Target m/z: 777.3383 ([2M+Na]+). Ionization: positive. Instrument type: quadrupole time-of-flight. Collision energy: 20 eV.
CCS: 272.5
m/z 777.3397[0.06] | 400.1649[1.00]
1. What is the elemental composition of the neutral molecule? C22H23N3O3
